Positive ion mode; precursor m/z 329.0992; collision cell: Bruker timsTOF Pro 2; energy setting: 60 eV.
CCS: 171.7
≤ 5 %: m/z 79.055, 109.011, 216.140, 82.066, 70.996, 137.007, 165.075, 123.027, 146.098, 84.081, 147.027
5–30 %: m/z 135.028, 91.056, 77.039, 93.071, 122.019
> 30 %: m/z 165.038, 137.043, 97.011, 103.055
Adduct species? [M+H]+. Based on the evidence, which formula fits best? C14H20N2O3S2. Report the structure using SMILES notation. NS(=O)(=O)CC1CCN(C(=O)c2csc3c2CCCC3)C1.
